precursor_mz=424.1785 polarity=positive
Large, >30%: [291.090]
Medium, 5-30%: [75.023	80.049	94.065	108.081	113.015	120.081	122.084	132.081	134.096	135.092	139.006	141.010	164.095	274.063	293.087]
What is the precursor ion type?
[M+H]+
What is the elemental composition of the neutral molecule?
C24H26ClN3O2
Connectivity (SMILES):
Cn1cccc1C(CNC(=O)COc1ccc(Cl)cc1)N1CCc2ccccc2C1
MS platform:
Orbitrap ID-X, MSn scans merged into one pseudo-MS2
Energy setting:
stepped or merged NCE 15/20/40/60
